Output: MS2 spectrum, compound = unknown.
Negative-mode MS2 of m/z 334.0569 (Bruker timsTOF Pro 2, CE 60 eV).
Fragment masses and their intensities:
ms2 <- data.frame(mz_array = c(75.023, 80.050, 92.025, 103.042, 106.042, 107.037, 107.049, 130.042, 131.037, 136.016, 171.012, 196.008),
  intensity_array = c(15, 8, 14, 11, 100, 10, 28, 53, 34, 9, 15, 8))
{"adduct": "[M-H]-", "formula": "C13H15F2NO5S", "smiles": "COc1cc(S(=O)(=O)NC2(C)CC(F)(F)C2)ccc1C(=O)O"}
